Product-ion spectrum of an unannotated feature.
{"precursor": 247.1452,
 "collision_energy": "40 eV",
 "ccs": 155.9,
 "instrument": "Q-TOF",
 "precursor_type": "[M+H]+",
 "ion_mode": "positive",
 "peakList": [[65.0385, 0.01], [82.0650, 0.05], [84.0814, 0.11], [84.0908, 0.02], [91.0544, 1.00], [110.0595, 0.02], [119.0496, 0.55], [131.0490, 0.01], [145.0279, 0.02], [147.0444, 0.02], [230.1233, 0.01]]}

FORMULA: C14H18N2O2
SMILES: NC1CCN(C(=O)C2Cc3ccccc3O2)CC1
